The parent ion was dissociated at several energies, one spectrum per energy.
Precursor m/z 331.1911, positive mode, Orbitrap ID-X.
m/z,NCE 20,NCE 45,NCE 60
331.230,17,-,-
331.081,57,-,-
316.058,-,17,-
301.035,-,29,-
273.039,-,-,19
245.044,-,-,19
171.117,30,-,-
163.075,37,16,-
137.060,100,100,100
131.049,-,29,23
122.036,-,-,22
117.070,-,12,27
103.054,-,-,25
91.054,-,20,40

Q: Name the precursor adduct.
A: [M+H]+
Q: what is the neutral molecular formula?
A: C20H26O4
Q: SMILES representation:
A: COc1cc(CCC(O)CC(O)CCc2ccccc2)ccc1O
Q: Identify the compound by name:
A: 1-(4-hydroxy-3-methoxyphenyl)-7-phenylheptane-3,5-diol
